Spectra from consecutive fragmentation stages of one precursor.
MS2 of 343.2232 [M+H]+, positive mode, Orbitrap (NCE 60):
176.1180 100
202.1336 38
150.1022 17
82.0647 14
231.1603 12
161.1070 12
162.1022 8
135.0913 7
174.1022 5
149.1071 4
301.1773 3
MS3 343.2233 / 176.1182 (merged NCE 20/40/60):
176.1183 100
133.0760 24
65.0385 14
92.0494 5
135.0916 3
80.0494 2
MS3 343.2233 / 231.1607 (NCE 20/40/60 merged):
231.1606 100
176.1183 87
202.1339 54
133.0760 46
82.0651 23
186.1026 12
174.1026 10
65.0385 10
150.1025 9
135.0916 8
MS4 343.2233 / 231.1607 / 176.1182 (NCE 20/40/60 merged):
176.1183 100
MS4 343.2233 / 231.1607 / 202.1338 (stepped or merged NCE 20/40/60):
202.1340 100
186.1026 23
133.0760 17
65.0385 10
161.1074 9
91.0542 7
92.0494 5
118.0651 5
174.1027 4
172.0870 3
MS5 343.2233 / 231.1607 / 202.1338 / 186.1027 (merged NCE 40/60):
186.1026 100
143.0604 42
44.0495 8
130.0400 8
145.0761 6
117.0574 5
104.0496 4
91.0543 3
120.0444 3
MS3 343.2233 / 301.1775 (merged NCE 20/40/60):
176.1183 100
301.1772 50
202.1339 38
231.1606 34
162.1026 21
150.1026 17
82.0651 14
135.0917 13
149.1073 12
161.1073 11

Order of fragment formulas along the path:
C18H27N6O+, minus C8H13N3O gives C10H14N3+
C18H27N6O+, minus C5H8N2O gives C13H19N4+, minus C3H5N gives C10H14N3+
C18H27N6O+, minus C5H8N2O gives C13H19N4+, minus CH3N gives C12H16N3+, minus CH4 gives C11H12N3+
C18H27N6O+, minus C3H6 gives C15H21N6O+
Molecular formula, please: C18H26N6O
Deduced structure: Cc1nc2c(c(N3CCN(Cc4nc(C(C)C)no4)CC3)n1)CCC2
